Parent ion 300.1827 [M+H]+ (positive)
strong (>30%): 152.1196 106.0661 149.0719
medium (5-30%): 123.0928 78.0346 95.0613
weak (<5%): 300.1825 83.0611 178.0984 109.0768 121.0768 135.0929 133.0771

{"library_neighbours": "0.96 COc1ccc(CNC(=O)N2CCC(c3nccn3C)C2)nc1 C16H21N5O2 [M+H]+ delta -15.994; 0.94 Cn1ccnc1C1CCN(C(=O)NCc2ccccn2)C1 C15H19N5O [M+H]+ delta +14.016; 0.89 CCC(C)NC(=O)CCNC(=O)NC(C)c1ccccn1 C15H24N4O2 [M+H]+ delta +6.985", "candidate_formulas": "C16H21N5O (+2.7 ppm), C14H26N3O2P (-2.8 ppm), C11H21F4N5 (+7.1 ppm); 15 CHNOPSFCl formulas within 10 ppm", "formula": "C16H21N5O", "smiles": "CC(NC(=O)N1CCC(c2nccn2C)C1)c1ccccn1", "name": "3-(1-methyl-1H-imidazol-2-yl)-N-[1-(pyridin-2-yl)ethyl]pyrrolidine-1-carboxamide", "instrument": "Bruker timsTOF Pro 2", "collision_energy": "20/40/60 eV combined", "ccs": "170.7"}
